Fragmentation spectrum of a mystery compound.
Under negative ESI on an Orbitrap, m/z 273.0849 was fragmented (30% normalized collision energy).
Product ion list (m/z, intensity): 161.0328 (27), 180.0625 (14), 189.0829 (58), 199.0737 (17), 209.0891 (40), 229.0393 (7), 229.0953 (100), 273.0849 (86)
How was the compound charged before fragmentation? [M-H]-
Peak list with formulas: 229.0953 C11H12F3N2-; 209.0891 C11H11F2N2-; 189.0829 C11H10FN2-
Precursor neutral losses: CO2 (carbon dioxide) to 229.0953
Formula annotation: C12H13F3N2O2
Compute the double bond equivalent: 6
Functional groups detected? carboxylic acid, pyridine, piperidine, trifluoromethyl
Identify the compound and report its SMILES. O=C(O)C1CCN(c2ccc(C(F)(F)F)cn2)CC1
